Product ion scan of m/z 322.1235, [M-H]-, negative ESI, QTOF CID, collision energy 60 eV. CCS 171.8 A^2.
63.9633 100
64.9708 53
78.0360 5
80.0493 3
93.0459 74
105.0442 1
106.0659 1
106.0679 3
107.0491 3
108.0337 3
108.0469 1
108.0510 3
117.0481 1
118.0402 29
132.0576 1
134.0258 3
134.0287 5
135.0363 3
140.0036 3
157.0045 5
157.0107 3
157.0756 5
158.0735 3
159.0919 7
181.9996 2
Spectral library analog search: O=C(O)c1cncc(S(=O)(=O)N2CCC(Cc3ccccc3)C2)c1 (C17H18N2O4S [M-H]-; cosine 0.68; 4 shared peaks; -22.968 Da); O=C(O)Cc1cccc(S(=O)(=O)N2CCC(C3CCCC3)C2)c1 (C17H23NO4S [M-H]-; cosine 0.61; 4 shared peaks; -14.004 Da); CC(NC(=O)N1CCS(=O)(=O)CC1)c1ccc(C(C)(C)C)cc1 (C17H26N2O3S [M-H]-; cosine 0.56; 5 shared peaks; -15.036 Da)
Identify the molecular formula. C15H21N3O3S
What's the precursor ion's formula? C15H20N3O3S-
Translate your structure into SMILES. O=S(=O)(NCC1CC1)c1cccnc1N1CC2CC2(CO)C1
